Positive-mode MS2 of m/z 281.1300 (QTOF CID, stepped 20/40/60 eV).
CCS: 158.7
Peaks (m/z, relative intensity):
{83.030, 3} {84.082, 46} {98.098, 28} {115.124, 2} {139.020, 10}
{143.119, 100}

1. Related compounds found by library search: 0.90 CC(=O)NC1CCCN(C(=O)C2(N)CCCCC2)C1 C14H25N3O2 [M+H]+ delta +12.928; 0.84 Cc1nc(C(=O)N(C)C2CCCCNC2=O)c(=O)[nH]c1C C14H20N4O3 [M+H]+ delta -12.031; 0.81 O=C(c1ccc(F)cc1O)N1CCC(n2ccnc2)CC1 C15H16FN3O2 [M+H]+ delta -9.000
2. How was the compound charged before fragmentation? [M+H]+
3. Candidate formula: C14H17FN2O3
4. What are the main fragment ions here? 143.119 C7H15N2O+, 139.020 C7H4FO2+, 98.098 C6H12N+, 84.082 C5H10N+
5. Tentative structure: CN(C(=O)c1c(O)cccc1F)C1CCCCNC1=O
6. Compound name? 2-fluoro-6-hydroxy-N-methyl-N-(2-oxoazepan-3-yl)benzamide
